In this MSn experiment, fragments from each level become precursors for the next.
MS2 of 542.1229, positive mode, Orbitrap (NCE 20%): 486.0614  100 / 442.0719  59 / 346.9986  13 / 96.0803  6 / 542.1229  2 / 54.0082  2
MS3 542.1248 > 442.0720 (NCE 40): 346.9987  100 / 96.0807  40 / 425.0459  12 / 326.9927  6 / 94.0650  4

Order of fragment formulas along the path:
C27H27BrF2N3O2+ -(C5H8O2)-> C22H19BrF2N3+
Which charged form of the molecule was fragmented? [M+H]+. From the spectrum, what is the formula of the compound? C27H26BrF2N3O2. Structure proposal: CC(C)(C)OC(=O)N1CC2(CC2)CC1c1ncc(-c2ccc3c(c2)C(F)(F)c2cc(Br)ccc2-3)[nH]1.
